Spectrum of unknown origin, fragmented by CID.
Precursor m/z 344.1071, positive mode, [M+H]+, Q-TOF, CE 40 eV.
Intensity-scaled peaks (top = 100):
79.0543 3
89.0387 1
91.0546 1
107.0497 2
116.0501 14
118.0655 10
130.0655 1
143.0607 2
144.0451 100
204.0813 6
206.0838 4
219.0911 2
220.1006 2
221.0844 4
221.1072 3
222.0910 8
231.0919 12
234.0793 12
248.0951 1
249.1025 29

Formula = C17H17N3O3S
Groups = amide; sulfonamide; benzene ring; indole
Smiles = CNS(=O)(=O)c1cc(NC(=O)c2ccc3[nH]ccc3c2)ccc1C
